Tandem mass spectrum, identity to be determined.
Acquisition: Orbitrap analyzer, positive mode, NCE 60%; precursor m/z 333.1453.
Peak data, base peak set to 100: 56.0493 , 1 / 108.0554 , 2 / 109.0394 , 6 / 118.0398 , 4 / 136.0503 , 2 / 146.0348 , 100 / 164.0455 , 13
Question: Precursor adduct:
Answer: [M+H]+
Question: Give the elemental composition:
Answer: C18H16N6O
Question: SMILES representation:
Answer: Cc1cc(C)n(-c2cccc(NC(=O)c3cnn4cccnc34)c2)n1
